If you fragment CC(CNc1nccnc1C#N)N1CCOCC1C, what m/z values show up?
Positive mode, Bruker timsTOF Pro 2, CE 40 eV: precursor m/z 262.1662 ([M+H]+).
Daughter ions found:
(79.030,4) (C4H3N2+)|(84.081,6) (C5H10N+)|(93.046,5) (C5H5N2+)|(94.041,4) (C4H4N3+)|(102.092,6) (C5H12NO+)|(107.061,15)|(108.057,4) (C5H6N3+)|(117.046,12) (C7H5N2+)|(120.056,7)|(121.052,10) (C5H5N4+)|(132.057,9) (C7H6N3+)|(133.052,10) (C6H5N4+)|(133.063,9)|(134.072,50) (C7H8N3+)|(142.124,9) (C8H16NO+)|(144.057,18) (C8H6N3+)|(145.065,4)|(146.060,13)|(160.075,11)|(161.083,100) (C8H9N4+)
